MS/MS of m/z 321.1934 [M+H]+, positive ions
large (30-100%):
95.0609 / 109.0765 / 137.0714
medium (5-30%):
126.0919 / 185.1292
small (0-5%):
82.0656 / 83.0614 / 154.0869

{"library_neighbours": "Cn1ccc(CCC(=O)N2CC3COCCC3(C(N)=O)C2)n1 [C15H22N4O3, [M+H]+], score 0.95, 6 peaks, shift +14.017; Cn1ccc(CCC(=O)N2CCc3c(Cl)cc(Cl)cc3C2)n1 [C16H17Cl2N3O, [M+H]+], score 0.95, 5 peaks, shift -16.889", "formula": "C16H24N4O3", "smiles": "C1COCC2CN(C(=O)CCc3ccn(C)n3)CC12C(=O)NC", "instrument": "Bruker timsTOF Pro 2", "collision_energy": "40 eV"}
